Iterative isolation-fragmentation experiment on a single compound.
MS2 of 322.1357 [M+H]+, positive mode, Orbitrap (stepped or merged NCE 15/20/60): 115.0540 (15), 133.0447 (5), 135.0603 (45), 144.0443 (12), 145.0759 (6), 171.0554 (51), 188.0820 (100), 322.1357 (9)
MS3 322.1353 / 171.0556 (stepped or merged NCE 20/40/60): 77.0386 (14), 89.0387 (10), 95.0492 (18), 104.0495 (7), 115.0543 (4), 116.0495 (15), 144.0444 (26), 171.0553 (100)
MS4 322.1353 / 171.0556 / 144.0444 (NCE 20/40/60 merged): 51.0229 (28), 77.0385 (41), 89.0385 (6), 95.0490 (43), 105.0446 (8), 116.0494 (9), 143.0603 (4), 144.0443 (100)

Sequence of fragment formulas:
C19H17FN3O+, minus C9H10FN gives C10H7N2O+, minus CHN gives C9H6NO+
Predicted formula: C19H16FN3O. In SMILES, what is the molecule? O=C(NC1CCc2ccc(F)cc21)c1cn[nH]c1-c1ccccc1.
